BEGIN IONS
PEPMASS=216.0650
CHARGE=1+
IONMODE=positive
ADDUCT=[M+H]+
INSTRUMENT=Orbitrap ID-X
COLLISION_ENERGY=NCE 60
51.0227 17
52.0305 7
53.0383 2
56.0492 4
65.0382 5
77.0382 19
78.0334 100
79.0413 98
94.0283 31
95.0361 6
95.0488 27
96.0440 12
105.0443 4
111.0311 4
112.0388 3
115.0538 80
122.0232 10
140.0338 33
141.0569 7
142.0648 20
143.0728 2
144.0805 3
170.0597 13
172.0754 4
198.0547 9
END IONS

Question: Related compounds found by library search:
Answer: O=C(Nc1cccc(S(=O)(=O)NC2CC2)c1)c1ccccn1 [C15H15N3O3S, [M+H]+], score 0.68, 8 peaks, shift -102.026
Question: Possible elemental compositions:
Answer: C10H11F2NS (-1.4 ppm), C7H10ClN5O (+1.6 ppm), C6H10N5O2P (+2.4 ppm), C12H9NO3 (-2.4 ppm); 5 CHNOPSFCl formulas within 5 ppm
Question: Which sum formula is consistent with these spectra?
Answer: C12H9NO3
Question: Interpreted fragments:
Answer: 140.0338 C6H6NO3+, 95.0488 C6H7O+, 94.0283 C5H4NO+, 79.0413 C5H5N+, 78.0334 C5H4N+
Question: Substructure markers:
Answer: 77.0382 = phenyl
Question: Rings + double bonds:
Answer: 9
Question: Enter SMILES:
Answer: O=C(O)c1ccncc1Oc1ccccc1
